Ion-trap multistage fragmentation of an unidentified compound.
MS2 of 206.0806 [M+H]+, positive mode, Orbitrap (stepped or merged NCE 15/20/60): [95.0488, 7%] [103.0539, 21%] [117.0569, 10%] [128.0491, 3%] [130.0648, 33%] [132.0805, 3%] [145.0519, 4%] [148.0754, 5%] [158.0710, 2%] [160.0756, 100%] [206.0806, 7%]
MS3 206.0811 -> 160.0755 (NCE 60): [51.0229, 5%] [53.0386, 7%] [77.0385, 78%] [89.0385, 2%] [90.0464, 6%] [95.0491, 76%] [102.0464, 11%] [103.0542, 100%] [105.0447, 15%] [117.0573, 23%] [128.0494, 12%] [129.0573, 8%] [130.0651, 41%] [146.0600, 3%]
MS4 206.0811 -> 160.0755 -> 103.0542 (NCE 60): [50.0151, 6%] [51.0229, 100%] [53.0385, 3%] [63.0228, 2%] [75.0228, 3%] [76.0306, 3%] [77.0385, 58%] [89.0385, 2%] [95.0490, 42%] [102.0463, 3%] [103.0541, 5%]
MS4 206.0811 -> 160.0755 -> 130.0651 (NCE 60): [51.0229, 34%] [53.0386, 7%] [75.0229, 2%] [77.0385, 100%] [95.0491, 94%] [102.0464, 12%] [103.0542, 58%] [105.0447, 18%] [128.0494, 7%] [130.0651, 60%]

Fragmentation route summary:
C11H12NO3+ -(CH2O2)-> C10H10NO+ -(C2H3NO)-> C8H7+
C11H12NO3+ -(CH2O2)-> C10H10NO+ -(CH2O)-> C9H8N+
FORMULA: C11H11NO3
SMILES: COc1cccc2[nH]cc(CC(=O)O)c12
